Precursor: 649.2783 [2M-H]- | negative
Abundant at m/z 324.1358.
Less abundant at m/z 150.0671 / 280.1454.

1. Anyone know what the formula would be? C18H19N3O3
2. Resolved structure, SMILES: O=C(O)C1CC1C(=O)Nc1ccnn1C1CCCc2ccccc21
3. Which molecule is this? rac-(1R,2R)-2-{[1-(1,2,3,4-tetrahydronaphthalen-1-yl)-1H-pyrazol-5-yl]carbamoyl}cyclopropane-1-carboxylic acid
4. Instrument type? Bruker timsTOF Pro 2
5. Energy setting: 40 eV
6. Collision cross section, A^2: 243.5
